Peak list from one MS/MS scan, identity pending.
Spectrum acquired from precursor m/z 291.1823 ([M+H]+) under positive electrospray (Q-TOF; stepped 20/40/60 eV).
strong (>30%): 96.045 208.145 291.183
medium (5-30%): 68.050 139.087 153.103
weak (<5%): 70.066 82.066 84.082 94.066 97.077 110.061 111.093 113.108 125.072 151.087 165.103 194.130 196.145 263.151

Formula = C15H22N4O2
Smiles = Cc1cc(CN2CCCN(Cc3cc(C)no3)CC2)on1
Name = 1,4-bis[(3-methyl-1,2-oxazol-5-yl)methyl]-1,4-diazepane
